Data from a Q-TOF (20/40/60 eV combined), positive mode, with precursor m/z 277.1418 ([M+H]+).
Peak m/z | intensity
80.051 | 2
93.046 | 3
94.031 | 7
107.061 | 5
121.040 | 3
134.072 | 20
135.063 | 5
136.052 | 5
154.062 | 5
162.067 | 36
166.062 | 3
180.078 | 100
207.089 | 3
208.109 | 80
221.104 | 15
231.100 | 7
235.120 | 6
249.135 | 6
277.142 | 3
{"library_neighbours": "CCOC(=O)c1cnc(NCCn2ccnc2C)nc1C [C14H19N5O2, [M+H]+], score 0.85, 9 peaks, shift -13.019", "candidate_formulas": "C10H21N4O3P (-2.2 ppm), C11H21ClN4O2 (-2.8 ppm), C12H16N6O2 (+3.8 ppm), C12H24N2OS2 (+5.5 ppm), C11H20N2O6 (+8.6 ppm); 18 CHNOPSFCl formulas within 10 ppm", "formula": "C12H16N6O2", "smiles": "CCOC(=O)c1cnc(NCCn2ccnn2)nc1C"}
